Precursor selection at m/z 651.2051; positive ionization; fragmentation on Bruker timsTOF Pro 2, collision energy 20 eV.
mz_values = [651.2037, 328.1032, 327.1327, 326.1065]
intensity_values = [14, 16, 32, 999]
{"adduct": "[2M+H]+", "formula": "C15H19NO5S", "fragments": "326.1065 C15H20NO5S+", "rdbe": "7"}
